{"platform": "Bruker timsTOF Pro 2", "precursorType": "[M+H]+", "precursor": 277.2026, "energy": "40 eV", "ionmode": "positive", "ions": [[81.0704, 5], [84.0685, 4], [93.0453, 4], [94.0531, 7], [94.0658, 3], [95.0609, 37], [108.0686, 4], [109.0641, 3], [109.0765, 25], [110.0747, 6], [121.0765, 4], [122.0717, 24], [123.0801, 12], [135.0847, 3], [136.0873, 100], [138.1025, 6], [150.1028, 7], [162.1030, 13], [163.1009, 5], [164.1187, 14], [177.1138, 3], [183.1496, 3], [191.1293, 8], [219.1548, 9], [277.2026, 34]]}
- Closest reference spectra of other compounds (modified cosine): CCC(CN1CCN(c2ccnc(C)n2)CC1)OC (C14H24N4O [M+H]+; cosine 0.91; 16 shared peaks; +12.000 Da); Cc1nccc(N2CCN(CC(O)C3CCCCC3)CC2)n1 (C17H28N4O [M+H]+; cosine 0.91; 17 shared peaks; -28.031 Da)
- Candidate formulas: C15H24N4O (+1.1 ppm), C12H25FN4O2 (-3.0 ppm), C13H29N2O2P (-4.9 ppm), C14H29ClN2O (-5.5 ppm), C14H28O5 (+6.0 ppm); 7 CHNOPSFCl formulas within 10 ppm
- Composition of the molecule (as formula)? C15H24N4O
- Report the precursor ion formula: C15H25N4O+
- What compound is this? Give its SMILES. C=CCCC(O)CN1CCN(c2ccnc(C)n2)CC1
- What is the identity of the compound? 1-[4-(2-methylpyrimidin-4-yl)piperazin-1-yl]hex-5-en-2-ol
